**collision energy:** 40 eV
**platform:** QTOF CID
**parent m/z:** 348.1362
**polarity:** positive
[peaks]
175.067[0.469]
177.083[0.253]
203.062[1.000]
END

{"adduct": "[M+H]+", "neutral_mass": "347.1281", "candidate_formulas": "C11H22N7O2PS (-1.2 ppm), C9H20ClF2N7O3 (+1.4 ppm), C17H18FN3O4 (+2.3 ppm), C17H21N3O3S (-4.1 ppm), C17H18F5NO (-5.6 ppm); 73 CHNOPSFCl formulas within 10 ppm", "formula": "C17H18FN3O4", "smiles": "Cc1nc2cc(F)cc(C(=O)N3CCOC(CC(=O)O)C3)c2nc1C"}
